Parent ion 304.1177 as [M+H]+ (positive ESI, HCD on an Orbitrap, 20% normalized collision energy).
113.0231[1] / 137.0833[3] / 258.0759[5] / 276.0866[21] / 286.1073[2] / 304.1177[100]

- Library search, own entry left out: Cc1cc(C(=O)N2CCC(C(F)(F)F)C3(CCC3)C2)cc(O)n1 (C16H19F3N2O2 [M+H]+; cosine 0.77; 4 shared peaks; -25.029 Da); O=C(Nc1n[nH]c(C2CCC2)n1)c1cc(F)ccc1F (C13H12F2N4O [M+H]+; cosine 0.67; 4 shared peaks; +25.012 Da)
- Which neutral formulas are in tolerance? C16H17NO5 (-0.8 ppm), C9H17N7O3S (-3.1 ppm), C9H23ClN3O4P (-3.5 ppm), C17H21NS2 (-3.7 ppm); 20 CHNOPSFCl formulas within 5 ppm
- Best-fit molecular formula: C16H17NO5
- Annotated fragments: 276.0866 C14H14NO5+; 258.0759 C14H12NO4+
- What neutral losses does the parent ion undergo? C2H4 (ethylene) to 276.0866; C2H6O (ethanol) to 258.0759
- SMILES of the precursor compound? CCOc1coc(C(=O)Nc2cc(C)ccc2OC)cc1=O
